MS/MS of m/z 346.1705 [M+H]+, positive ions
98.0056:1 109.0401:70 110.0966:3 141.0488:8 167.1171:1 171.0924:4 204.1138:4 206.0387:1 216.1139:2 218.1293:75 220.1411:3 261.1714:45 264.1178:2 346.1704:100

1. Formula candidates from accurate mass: C18H29Cl2NO (+1.7 ppm), C17H23N5OS (+2.6 ppm), C14H29F2NO2S2 (+7.1 ppm); 46 CHNOPSFCl formulas within 10 ppm
2. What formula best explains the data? C17H23N5OS
3. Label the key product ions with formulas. 261.1714 C14H21N4O+, 218.1293 C12H16N3O+, 204.1138 C11H14N3O+, 141.0488 C6H9N2S+, 109.0401 C5H5N2O+
4. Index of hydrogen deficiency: 9
5. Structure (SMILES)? CN(Cc1nccs1)C1CC12CCN(C(=O)c1cnn(C)c1)CC2
6. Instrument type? Bruker timsTOF Pro 2
7. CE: 20 eV
8. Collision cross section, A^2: 177.7
